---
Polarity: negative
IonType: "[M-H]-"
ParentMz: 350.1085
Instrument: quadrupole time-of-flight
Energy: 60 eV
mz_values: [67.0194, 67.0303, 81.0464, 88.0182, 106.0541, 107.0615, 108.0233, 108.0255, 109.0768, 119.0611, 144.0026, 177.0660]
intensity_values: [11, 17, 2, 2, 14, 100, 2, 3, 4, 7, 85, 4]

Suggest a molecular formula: C17H19ClFN3O2. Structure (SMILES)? CC(C)n1nccc1C1OCCC1C(=O)Nc1ccc(F)c(Cl)c1.
